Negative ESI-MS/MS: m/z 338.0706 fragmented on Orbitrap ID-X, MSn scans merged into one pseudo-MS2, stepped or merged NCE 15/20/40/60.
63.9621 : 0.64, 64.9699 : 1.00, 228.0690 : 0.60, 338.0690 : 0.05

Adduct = [M-H]-
Neutral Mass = 339.0777
Candidate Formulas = C10H16Cl2FN7O (+0.4 ppm), C15H17NO6S (+0.6 ppm), C12H18FNO7S (-2.7 ppm), C10H12F3N5O5 (-3.5 ppm), C16H19ClNO3P (-3.6 ppm); 46 CHNOPSFCl formulas within 5 ppm
Formula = C15H17NO6S
Fragments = 228.0690 C10H14NO3S-, 64.9699 HO2S-, 63.9621 O2S-
Smiles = CCN(Cc1ccc(OC)cc1)S(=O)(=O)c1cc(C(=O)O)co1
